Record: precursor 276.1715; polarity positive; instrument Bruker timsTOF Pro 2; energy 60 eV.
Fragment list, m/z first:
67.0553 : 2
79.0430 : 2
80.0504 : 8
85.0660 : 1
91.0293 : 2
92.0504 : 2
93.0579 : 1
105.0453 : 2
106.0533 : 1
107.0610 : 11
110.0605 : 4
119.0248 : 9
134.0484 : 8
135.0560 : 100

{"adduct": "[M+H]+", "neutral_mass": "275.1634", "precursor_ion": "C15H22N3O2+", "fragments": "135.0560 C7H7N2O+, 119.0248 C6H3N2O+, 107.0610 C6H7N2+", "formula": "C15H21N3O2", "rdbe": "7", "groups": "urea, pyridine, morpholine", "smiles": "O=C(Nc1ccncc1C)N1CC(C)OC2(CCC2)C1"}
